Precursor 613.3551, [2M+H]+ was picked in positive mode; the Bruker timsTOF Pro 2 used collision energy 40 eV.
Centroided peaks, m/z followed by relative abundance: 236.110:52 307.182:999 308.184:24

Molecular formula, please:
C17H23FN2O2
What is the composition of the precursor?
C34H47F2N4O4+
Fragmentation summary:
307.182 C17H24FN2O2+
Notes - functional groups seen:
amide; alcohol; tertiary amine; benzene ring; pyrrolidine
Suggested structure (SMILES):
O=C(c1ccc(CN2CCCC2)cc1)N1CC(F)CC1CO
Name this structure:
[(2S,4S)-4-fluoro-1-{4-[(pyrrolidin-1-yl)methyl]benzoyl}pyrrolidin-2-yl]methanol
